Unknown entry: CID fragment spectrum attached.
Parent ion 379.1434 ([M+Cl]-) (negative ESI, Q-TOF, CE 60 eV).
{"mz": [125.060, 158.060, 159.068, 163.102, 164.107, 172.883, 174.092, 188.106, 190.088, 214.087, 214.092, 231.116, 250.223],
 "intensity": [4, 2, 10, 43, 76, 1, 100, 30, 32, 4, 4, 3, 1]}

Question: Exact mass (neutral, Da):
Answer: 344.1736
Question: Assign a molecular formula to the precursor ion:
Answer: C19H24ClN2O4-
Question: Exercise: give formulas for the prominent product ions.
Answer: 190.088 C11H12NO2-, 174.092 C11H12NO-, 164.107 C10H14NO-
Question: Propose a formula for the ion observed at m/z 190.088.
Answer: C11H12NO2-
Question: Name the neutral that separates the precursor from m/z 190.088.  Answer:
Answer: C8H12ClNO2
Question: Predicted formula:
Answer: C19H24N2O4
Question: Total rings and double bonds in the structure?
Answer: 9
Question: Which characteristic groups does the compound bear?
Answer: amide; phenol; benzene ring
Question: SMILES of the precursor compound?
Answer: CC(C)(C)c1cccc(NC(=O)c2coc(C3CCOCC3)n2)c1O
Question: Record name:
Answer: N-(3-tert-butyl-2-hydroxyphenyl)-2-(oxan-4-yl)-1,3-oxazole-4-carboxamide
